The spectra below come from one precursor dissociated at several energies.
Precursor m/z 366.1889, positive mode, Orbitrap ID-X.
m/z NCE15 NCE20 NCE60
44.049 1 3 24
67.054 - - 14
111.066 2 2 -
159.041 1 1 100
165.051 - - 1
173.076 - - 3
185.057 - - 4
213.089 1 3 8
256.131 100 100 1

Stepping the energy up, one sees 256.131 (C14H17F3N+) lose its lead to 159.041 (C8H6F3+).
{"adduct": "[M+H]+", "fragments": "256.131 C14H17F3N+, 159.041 C8H6F3+, 67.054 C5H7+, 44.049 C2H6N+", "formula": "C18H22F3N5", "smiles": "CC(NC1CCCC1c1cccc(C(F)(F)F)c1)c1nnnn1C1CC1"}
